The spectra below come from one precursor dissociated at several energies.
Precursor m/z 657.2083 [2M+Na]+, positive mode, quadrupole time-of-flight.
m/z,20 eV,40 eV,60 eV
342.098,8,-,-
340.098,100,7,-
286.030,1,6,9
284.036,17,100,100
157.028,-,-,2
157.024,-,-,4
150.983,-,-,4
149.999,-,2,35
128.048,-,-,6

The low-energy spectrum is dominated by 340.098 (C17H19NNaO3S+), the high-energy spectrum by 284.036 (C13H11NNaO3S+).
1. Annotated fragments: 340.098 C17H19NNaO3S+, 284.036 C13H11NNaO3S+, 149.999 C5H5NNaOS+
2. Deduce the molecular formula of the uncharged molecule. C17H19NO3S
3. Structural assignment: CC(C)(C)OC(=O)C(NC(=O)c1cccs1)c1ccccc1
